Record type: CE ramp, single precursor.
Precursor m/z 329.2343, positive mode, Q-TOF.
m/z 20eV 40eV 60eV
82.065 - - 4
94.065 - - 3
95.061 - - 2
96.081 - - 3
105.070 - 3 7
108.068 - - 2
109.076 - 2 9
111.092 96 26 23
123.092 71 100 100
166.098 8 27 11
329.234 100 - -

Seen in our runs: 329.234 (C19H29N4O+) tops the low-energy scan, 123.092 (C7H11N2+) tops the high-energy scan.
Adduct	[M+H]+
Fragments	166.098 C8H12N3O+; 123.092 C7H11N2+; 111.092 C6H11N2+
Formula	C19H28N4O
Smiles	Cc1nn(C)c(C)c1CNC(=O)NCc1ccccc1CC(C)C
